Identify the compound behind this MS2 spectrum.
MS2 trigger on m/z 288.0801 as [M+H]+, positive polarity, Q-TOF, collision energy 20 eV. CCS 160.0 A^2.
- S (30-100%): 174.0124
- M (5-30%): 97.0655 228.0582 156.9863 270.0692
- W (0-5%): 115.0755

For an [M+H]+ ion, the uncharged species has mass 288.0801 - 1.0073 = 287.0728 Da.
Entry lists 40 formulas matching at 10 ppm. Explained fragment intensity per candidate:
C14H13N3O2S -0.1 ppm, 100%
C8H12F3N3O5 -0.3 ppm, 100%
C13H15ClFNO3 +1.3 ppm, 100%
Fragments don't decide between C13H15ClFNO3 and C14H13N3O2S here. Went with C13H15ClFNO3 (+1.3 ppm, RDBE 6).
Assign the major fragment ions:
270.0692 C13H14ClFNO2+, loss of water (H2O)
228.0582 C11H12ClFNO+, loss of acetic acid (C2H4O2)
174.0124 C7H6ClFNO+, loss of C6H10O2
156.9863 C7H3ClFO+, loss of C6H13NO2
97.0655 C6H9O+, loss of C7H7ClFNO2
It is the C13H15ClFNO3 compound drawn as CCC(C)(CC(=O)O)NC(=O)c1ccc(Cl)cc1F.
